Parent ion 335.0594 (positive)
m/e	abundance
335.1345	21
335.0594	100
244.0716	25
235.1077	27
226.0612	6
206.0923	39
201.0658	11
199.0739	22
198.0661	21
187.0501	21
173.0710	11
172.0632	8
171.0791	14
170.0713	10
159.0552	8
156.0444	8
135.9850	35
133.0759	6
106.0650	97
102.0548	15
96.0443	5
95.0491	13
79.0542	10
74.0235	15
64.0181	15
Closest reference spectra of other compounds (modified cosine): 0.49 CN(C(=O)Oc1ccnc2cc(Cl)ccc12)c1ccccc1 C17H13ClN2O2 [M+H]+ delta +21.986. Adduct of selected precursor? [M+H]+. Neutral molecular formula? C17H10N4O2S. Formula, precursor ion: C17H11N4O2S+. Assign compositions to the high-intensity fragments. 226.0612 C12H8N3O2+; 199.0739 C11H9N3O+; 198.0661 C11H8N3O+; 171.0791 C10H9N3+; 170.0713 C10H8N3+; 135.9850 C6H2NOS+. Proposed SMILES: N#Cc1ccsc1C(=O)Nc1ccc2nc(-c3ccco3)[nH]c2c1. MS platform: Orbitrap ID-X, MSn scans merged into one pseudo-MS2. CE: merged NCE 15/20/40/45/60.
